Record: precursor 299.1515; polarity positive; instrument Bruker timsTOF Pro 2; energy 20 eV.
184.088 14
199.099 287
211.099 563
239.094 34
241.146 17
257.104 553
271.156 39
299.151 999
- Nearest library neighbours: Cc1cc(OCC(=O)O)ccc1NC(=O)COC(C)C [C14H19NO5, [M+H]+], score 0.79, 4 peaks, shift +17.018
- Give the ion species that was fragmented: [M+H]+
- Give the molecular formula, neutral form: C16H18N4O2
- Which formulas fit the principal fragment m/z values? 271.156 C15H19N4O+; 257.104 C13H13N4O2+; 239.094 C13H11N4O+; 211.099 C12H11N4+; 199.099 C11H11N4+
- Write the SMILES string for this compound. Cc1c(C#N)nn(-c2ccccc2)c1NC(=O)COC(C)C
